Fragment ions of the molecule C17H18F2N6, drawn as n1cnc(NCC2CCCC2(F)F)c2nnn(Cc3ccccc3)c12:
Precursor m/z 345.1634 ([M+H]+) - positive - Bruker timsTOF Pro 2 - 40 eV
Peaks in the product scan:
S (> 30 %) | 91.0547, 239.1051
M (5–30 %) | 211.0986, 325.1580
W (≤ 5 %) | 345.1640, 106.0658
